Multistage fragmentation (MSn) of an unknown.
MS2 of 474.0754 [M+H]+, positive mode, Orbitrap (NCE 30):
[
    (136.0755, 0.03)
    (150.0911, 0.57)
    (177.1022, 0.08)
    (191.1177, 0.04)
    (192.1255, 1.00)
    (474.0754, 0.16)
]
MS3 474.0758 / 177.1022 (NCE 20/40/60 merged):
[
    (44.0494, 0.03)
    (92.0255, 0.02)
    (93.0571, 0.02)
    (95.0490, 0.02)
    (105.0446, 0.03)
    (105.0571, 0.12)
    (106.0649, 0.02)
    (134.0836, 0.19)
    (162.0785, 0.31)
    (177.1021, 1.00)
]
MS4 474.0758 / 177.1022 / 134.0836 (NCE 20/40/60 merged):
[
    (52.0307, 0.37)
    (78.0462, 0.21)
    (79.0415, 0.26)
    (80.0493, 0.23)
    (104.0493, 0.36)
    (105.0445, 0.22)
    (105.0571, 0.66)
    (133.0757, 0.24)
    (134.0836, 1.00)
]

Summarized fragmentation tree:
C19H19F3N3O4S2+, minus C9H6F3NO3S2 gives C10H13N2O+, minus C2H3O gives C8H10N2+
- Molecular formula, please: C19H18F3N3O4S2
- Molecular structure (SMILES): COc1cccc(N2CCN(S(=O)(=O)c3cc(-c4cc(C(F)(F)F)on4)cs3)CC2)c1
- Identity: 1-(3-METHOXYPHENYL)-4-({4-[5-(TRIFLUOROMETHYL)-1,2-OXAZOL-3-YL]THIOPHEN-2-YL}SULFONYL)PIPERAZINE
